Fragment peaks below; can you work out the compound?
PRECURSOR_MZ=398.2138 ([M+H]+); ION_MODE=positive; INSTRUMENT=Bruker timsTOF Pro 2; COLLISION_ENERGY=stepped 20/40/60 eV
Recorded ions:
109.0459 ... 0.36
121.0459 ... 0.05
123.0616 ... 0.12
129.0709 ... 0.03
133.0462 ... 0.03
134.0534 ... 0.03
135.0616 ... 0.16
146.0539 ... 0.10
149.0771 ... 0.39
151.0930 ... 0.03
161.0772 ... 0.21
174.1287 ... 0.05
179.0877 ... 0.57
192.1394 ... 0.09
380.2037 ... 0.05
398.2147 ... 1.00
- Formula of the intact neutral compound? C24H28FNO3
- Top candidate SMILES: O=C(N1CCC(c2ccccc2)C(CO)C1)C1(c2cccc(F)c2)CCOCC1
